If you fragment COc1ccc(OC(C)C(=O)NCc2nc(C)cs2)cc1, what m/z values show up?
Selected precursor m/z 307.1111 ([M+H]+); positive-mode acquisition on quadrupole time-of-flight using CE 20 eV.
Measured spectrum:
112.0218:639[C5H6NS+] 126.0375:76 127.0331:252[C5H7N2S+] 129.0487:368[C5H9N2S+] 151.0760:558[C9H11O2+] 153.0252:78[C7H7NOS+] 155.0646:311[C7H11N2S+] 183.0591:84[C8H11N2OS+] 184.0673:749[C8H12N2OS+] 235.0669:87 289.1007:130[C15H17N2O2S+] 307.1118:999[C15H19N2O3S+]
CCS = 173.5
